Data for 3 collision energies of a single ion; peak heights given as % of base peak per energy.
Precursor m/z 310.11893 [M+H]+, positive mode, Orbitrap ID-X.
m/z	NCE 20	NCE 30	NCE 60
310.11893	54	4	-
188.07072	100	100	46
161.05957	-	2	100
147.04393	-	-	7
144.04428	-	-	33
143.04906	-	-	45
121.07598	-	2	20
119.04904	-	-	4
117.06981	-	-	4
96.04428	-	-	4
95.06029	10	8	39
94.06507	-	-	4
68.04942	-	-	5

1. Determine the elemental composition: C17H15N3O3
2. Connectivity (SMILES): Cc1ccc2c(c1)C(=O)N(C(C)C(=O)Nc1cccnc1)C2=O
3. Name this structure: 2-(5-methyl-1,3-dioxo-2,3-dihydro-1H-isoindol-2-yl)-N-(pyridin-3-yl)propanamide
